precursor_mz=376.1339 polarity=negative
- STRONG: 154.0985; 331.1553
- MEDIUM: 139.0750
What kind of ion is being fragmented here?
[M-H]-
What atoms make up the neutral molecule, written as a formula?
C18H23N3O4S
IHD?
9
Structure, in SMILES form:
c1ccccc1-c1cc(CNC(=O)C2CCN(S(=O)(=O)CC)CC2)on1
Instrument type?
Bruker timsTOF Pro 2
Energy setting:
20 eV
Collision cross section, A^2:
203.9
